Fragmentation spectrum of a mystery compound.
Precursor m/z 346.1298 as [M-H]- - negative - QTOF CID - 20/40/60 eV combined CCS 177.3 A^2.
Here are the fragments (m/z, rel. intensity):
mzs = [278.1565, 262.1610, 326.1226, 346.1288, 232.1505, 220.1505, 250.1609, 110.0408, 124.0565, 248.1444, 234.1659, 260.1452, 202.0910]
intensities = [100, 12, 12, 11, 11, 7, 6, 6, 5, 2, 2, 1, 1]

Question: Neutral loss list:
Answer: FH (hydrogen fluoride) to 326.1226
Question: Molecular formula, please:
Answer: C16H23F2NO3S
Question: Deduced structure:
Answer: O=S(=O)(Cc1c(F)cccc1F)NCC1(CCO)CCCCC1
Question: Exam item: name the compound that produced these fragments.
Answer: 1-(2,6-difluorophenyl)-N-{[1-(2-hydroxyethyl)cyclohexyl]methyl}methanesulfonamide
